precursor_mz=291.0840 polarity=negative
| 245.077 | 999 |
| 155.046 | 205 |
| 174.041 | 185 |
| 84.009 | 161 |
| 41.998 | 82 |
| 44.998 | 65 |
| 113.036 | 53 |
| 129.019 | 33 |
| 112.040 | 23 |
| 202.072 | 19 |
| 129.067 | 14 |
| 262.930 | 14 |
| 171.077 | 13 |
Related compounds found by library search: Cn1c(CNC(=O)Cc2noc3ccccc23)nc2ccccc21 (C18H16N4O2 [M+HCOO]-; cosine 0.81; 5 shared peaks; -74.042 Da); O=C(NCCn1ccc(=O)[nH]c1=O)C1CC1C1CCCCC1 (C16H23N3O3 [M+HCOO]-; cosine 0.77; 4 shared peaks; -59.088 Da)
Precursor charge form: [M+HCOO]-
Formulas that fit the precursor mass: C7H14ClF3N4 (-0.5 ppm), C10H18N2OS2 (-1.0 ppm), C9H14N2O6 (+2.5 ppm), C7H16F2N2O3S (+3.4 ppm); 9 CHNOPSFCl formulas within 5 ppm
State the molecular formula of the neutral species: C9H14N2O6
Major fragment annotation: 245.077 C9H13N2O6-, 174.041 C6H8NO5-, 155.046 C6H7N2O3-, 129.019 C5H5O4-, 113.036 C4H5N2O2-, 84.009 C3H2NO2-, 41.998 CNO-
Losses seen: CH2O2 (formic acid from the adduct) to 245.077
What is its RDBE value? 4
Molecular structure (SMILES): O=C1CCN(C2OC(CO)C(O)C2O)C(=O)N1
Substance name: 5,6-Dihydrouridine
Which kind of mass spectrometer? Orbitrap ID-X
Energy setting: NCE 20%
